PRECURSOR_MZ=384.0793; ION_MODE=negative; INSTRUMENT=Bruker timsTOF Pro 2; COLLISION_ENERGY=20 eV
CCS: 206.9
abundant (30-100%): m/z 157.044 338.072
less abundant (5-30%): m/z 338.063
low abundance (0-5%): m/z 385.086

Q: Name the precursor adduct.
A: [M+HCOO]-
Q: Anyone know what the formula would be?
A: C15H18ClN3O2S
Q: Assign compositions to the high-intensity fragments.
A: 338.072 C15H17ClN3O2S-, 157.044 C6H9N2OS-
Q: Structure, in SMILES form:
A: COCc1nc(CNC(=O)NC(C)c2ccc(Cl)cc2)cs1
